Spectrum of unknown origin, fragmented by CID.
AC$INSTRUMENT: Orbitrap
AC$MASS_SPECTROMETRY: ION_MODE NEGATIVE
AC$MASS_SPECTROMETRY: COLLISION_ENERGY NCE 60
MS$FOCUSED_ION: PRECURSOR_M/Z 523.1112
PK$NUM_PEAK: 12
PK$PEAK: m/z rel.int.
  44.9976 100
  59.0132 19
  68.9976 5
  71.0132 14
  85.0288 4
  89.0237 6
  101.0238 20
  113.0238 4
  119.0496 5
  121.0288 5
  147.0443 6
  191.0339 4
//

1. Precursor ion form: [M+HCOO]-
2. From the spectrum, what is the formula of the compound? C19H26O12S
3. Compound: Paederosidic acid methyl ester
4. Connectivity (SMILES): COC(=O)C1=COC(OC2OC(CO)C(O)C(O)C2O)C2C(COC(=O)SC)=CC(O)C12
